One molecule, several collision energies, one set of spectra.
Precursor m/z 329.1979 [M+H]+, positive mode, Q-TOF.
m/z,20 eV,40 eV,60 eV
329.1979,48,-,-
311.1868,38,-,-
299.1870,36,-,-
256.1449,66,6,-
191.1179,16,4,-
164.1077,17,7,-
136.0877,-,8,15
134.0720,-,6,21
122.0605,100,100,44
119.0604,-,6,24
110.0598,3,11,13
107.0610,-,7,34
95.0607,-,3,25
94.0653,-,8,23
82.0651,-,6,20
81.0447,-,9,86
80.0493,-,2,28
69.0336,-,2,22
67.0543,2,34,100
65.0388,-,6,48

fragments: 311.1868 C18H23N4O+; 299.1870 C17H23N4O+; 256.1449 C15H18N3O+; 191.1179 C11H15N2O+; 164.1077 C10H14NO+; 136.0877 C7H10N3+; 134.0720 C7H8N3+; 122.0605 C7H8NO+
formula: C18H24N4O2
smiles: c1cc(C2OCCC2NCc2ncc(C3CC3)o2)n(CC2CC2)n1
name: (2S,3S)-N-[(5-cyclopropyl-1,3-oxazol-2-yl)methyl]-2-[1-(cyclopropylmethyl)-1H-pyrazol-5-yl]oxolan-3-amine
